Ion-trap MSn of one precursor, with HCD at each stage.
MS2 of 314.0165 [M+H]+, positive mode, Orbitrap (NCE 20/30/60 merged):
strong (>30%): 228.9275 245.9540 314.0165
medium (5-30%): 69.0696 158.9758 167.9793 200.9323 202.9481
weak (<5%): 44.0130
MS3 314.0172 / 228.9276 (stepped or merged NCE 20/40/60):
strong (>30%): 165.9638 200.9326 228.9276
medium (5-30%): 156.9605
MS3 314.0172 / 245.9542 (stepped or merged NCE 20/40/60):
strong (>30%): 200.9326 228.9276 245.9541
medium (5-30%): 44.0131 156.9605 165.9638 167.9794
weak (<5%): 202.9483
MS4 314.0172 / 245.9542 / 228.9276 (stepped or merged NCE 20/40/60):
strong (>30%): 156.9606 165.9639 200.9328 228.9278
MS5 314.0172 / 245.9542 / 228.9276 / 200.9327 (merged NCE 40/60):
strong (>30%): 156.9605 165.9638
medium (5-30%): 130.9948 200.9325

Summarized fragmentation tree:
C14H14Cl2NOS+, minus C5H11N gives C9H3Cl2OS+
C14H14Cl2NOS+, minus C5H8 gives C9H6Cl2NOS+, minus H3N gives C9H3Cl2OS+, minus CO gives C8H3Cl2S+
FORMULA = C14H13Cl2NOS
SMILES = O=C(NC1CCCC1)c1sc2cc(Cl)ccc2c1Cl
